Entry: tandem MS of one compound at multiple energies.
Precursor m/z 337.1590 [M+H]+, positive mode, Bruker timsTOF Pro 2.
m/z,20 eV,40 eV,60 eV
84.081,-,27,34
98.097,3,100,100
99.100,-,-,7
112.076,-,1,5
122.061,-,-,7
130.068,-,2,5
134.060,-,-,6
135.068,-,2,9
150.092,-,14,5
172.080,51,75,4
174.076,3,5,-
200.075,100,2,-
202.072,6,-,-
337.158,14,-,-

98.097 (C6H12N+) becomes the base peak at high energy, while 200.075 (C9H14NO2S+) holds that role at low energy.
Fragments	200.075 C9H14NO2S+, 172.080 C8H14NOS+, 150.092 C9H12NO+, 98.097 C6H12N+, 84.081 C5H10N+
Formula	C17H24N2O3S
Smiles	C(SCC(=O)N1CCCCC1)C(=O)Nc1cc(C)ccc1OC
